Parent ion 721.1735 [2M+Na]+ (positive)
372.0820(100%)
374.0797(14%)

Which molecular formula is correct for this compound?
C16H19N3O2S2
MS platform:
Bruker timsTOF Pro 2
Collision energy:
20/40/60 eV combined
CCS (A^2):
259.0
